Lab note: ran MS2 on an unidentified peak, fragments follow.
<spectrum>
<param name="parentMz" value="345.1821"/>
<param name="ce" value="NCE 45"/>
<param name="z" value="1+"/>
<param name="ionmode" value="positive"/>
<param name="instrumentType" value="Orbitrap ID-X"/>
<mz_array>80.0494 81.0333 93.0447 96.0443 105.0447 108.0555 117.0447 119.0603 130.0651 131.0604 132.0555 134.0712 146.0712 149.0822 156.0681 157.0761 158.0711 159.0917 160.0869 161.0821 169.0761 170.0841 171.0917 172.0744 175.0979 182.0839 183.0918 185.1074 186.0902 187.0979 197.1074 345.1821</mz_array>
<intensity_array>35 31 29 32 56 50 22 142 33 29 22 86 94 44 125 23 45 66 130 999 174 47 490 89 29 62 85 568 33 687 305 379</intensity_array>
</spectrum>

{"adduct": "[M+H]+", "formula": "C20H20N6", "smiles": "Cc1cc(N2CC(n3c(C4CC4)nc4ccccc43)C2)n2nccc2n1"}
